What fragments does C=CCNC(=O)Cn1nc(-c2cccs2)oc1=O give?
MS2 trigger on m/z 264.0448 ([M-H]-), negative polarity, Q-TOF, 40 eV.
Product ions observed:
+++ [over 30%] | 107.992 97.005 [C3HN2O2-] 74.004 82.997 [C4H3S-]
++ [5 to 30%] | 139.051 80.980 [C4HS-] 138.044
+ [up to 5%] | 111.057 110.008
CCS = 160.4
